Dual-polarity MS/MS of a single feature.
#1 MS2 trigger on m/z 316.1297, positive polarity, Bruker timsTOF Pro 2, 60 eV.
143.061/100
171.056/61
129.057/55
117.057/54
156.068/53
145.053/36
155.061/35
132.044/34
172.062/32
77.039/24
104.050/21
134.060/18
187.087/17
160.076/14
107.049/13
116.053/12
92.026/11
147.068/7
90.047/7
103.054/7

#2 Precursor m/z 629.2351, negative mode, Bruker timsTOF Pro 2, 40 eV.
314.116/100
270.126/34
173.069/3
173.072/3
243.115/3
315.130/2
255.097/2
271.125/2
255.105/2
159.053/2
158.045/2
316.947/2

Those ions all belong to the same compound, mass 315.1224 from 316.1297 as [M+H]+, 315.1212 from 629.2351 as [2M-H]-.
State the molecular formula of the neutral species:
C16H17N3O4
Which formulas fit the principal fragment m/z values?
from the [2M-H]- precursor, 314.116 C16H16N3O4-, 270.126 C15H16N3O2-
Any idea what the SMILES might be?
COc1ccc(-n2ccc(CNC(=O)C3CC3C(=O)O)n2)cc1
